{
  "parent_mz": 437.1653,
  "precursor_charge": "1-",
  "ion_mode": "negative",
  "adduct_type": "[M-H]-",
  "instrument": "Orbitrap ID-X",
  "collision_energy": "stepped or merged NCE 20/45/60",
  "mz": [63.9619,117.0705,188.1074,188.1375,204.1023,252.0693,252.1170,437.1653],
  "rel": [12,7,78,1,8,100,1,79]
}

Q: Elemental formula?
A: C23H26N4O3S
Q: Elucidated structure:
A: n1[nH]c(-c2cc(C)cc(C)c2)cc1NS(=O)(=O)c1ccc2c(c1)CCN(C(C)=O)CC2
